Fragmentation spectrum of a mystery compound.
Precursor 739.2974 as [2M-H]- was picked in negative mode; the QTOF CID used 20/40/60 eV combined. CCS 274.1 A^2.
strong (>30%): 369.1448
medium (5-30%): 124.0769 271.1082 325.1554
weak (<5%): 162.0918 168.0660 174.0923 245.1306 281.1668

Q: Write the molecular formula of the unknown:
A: C20H22N2O5
Q: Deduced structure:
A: Cc1ccc(N2CCC(C(=O)N(C)Cc3cc(C(=O)O)c(C)o3)C2=O)cc1
